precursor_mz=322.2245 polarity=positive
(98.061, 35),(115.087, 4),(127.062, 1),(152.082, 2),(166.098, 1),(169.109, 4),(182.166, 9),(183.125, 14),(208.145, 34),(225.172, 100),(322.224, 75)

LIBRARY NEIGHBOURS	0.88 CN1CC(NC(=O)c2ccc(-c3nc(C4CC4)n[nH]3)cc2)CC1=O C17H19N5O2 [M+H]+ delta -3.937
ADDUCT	[M+H]+
FORMULA	C16H27N5O2
SMILES	CC(C)Cn1ncc(NC(=O)NC2CC(=O)N(C)C2)c1C(C)C
INSTRUMENT	Bruker timsTOF Pro 2
COLLISION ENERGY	20 eV
CCS	186.8
